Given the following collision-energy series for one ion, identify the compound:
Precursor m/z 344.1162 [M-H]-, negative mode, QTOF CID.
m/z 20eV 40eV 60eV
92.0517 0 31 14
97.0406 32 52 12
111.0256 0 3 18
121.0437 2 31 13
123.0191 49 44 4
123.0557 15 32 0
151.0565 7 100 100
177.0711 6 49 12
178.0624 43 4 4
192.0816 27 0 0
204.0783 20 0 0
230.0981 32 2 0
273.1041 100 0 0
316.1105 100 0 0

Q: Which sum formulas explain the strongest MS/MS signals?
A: 151.0565 C9H8FO-; 123.0191 C5H3N2O2-
Q: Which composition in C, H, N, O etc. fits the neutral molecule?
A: C16H16FN5O3
Q: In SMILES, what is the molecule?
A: Cc1c(C(C)NC(=O)c2cn(CC(N)=O)nn2)oc2ccc(F)cc12
